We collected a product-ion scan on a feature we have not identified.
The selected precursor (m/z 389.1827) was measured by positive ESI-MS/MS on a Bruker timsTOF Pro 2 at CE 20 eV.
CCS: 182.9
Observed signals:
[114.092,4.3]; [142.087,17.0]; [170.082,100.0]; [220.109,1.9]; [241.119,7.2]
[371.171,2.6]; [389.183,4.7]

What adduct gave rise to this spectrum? [M+H]+. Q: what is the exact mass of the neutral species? 388.1747. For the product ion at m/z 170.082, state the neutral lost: C11H13N3O2. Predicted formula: C19H24N4O5. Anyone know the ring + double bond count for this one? 10. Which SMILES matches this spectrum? COc1ccccc1-c1noc(C(C)NC(=O)CN2CCCCC(O)C2=O)n1.
